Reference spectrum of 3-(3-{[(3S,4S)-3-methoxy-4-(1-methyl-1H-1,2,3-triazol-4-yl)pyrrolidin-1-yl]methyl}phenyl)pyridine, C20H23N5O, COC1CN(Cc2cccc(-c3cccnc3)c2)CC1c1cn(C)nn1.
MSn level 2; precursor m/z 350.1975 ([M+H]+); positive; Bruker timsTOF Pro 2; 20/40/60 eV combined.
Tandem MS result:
80.050 | 3 "C5H6N+" / 82.066 | 3 "C5H8N+" / 94.065 | 5 "C6H8N+" / 107.061 | 6 "C6H7N2+" / 111.068 | 6 / 115.055 | 3 "C9H7+" / 121.077 | 4 "C7H9N2+" / 122.084 | 14 "C7H10N2+" / 126.092 | 10 / 141.070 | 5 / 166.066 | 4 "C12H8N+" / 167.073 | 59 "C12H9N+" / 168.081 | 100 "C12H10N+" / 170.096 | 4 "C12H12N+" / 275.143 | 4 / 350.198 | 92 "C20H24N5O+"
CCS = 189.8
